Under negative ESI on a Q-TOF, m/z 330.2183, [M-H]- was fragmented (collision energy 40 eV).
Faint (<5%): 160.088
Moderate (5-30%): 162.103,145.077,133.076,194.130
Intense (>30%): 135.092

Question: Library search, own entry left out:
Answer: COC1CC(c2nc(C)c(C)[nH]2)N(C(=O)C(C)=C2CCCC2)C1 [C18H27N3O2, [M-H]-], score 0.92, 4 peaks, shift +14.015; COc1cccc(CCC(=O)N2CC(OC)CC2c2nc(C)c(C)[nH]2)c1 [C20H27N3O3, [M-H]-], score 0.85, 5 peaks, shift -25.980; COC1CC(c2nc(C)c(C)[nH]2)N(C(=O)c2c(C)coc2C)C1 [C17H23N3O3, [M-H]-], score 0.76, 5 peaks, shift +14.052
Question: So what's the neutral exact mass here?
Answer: 331.2260
Question: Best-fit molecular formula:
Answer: C19H29N3O2
Question: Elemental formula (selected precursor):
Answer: C19H28N3O2-
Question: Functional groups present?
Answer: amide, methoxy, pyrrolidine, imidazole
Question: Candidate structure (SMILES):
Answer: COC1CC(c2nc(C)c(C)[nH]2)N(C(=O)C=C2CCC(C)CC2)C1
